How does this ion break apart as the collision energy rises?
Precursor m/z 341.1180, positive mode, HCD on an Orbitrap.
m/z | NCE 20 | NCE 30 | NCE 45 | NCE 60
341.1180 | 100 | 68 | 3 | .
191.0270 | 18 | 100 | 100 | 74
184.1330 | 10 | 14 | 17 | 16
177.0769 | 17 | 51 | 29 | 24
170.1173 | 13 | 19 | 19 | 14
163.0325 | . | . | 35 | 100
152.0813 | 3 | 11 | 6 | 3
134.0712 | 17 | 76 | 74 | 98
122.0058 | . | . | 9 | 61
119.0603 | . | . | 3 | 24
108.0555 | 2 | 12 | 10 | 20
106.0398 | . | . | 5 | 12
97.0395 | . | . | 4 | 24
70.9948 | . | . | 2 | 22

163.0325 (C8H7N2S+) becomes the base peak at high energy, while 341.1180 (C16H17N6OS+) holds that role at low energy.
Name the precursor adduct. [M+H]+
Label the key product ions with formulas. 191.0270 C9H7N2OS+, 177.0769 C8H9N4O+, 163.0325 C8H7N2S+, 134.0712 C7H8N3+, 119.0603 C7H7N2+, 108.0555 C5H6N3+, 106.0398 C5H4N3+, 97.0395 C4H5N2O+
Molecular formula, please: C16H16N6OS
Propose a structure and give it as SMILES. Cc1nc(-n2cccc2)sc1C(=O)N1CC(Nc2ncccn2)C1
